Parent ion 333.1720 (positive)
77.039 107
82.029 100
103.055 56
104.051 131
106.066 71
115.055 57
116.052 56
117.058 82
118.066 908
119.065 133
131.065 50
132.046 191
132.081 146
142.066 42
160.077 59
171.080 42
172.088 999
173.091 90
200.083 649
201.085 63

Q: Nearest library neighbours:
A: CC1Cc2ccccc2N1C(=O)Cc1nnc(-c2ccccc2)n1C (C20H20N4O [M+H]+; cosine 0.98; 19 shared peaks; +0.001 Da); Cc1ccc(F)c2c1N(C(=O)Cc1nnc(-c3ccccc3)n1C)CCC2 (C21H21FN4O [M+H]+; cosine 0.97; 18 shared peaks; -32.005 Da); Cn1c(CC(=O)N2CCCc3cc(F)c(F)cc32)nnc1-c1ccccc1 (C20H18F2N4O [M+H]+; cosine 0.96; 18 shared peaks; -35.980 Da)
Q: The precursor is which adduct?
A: [M+H]+
Q: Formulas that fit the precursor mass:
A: C20H20N4O (+3.0 ppm), C12H24F4N4S (-3.2 ppm), C10H26F2N6S2 (+5.7 ppm); 40 CHNOPSFCl formulas within 10 ppm
Q: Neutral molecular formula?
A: C20H20N4O
Q: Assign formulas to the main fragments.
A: 200.083 C11H10N3O+, 172.088 C10H10N3+, 132.081 C9H10N+, 132.046 C8H6NO+, 118.066 C8H8N+, 104.051 C7H6N+, 82.029 C4H4NO+, 77.039 C6H5+
Q: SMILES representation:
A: C(=O)(Cc1nnc(-c2ccccc2)n1C)N1CCCc2ccccc21
Q: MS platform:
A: Bruker timsTOF Pro 2
Q: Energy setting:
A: 60 eV
Q: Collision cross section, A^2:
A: 184.5
